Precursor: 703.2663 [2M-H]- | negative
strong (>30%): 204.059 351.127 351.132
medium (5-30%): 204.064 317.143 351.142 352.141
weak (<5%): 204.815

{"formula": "C19H20N4OS", "fragments": "351.127 C19H19N4OS-", "instrument": "Bruker timsTOF Pro 2", "collision_energy": "40 eV", "ccs": "272.2"}
